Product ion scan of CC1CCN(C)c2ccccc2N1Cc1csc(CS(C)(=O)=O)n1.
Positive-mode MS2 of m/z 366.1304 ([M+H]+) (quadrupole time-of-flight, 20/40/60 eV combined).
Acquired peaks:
(176.1313, 100.0) C11H16N2+;(366.1313, 71.4) C17H24N3O2S2+;(133.0765, 55.1) C8H9N2+;(161.1079, 37.5) C10H13N2+;(144.0815, 7.2) C10H10N+
(158.0971, 7.1) C11H12N+;(147.0923, 6.9) C9H11N2+;(175.1238, 5.1) C11H15N2+;(146.0970, 5.0) C10H12N+;(130.0661, 4.6) C9H8N+
(146.0842, 4.1) C9H10N2+;(119.0611, 3.4) C7H7N2+;(135.0919, 3.0) C8H11N2+;(120.0686, 3.0) C7H8N2+;(287.1455, 2.4) C16H21N3S+
CCS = 175.1
